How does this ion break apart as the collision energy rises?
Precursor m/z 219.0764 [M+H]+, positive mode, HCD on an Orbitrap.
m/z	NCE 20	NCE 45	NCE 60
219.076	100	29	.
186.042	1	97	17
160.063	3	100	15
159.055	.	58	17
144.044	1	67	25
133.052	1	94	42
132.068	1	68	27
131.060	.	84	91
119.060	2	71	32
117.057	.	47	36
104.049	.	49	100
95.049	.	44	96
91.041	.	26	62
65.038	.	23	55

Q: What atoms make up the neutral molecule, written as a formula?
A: C11H10N2O3
Q: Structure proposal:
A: COc1c(C(=O)O)cnn1-c1ccccc1
